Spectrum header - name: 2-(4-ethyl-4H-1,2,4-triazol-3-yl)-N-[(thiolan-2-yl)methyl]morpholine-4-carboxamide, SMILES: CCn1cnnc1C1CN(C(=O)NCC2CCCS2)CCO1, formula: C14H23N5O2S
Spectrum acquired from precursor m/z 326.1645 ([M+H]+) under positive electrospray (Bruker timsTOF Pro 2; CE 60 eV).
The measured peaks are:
(67.055,139)|(70.030,61)|(70.041,206)|(72.045,163)|(82.041,129)
(83.049,108)|(84.056,447)|(86.061,412)|(96.056,73)|(98.072,342)
(101.043,1000)|(110.035,74)|(110.072,359)|(112.051,294)|(112.087,183)
(124.088,112)|(126.067,93)|(128.082,66)|(140.082,83)|(181.073,498)
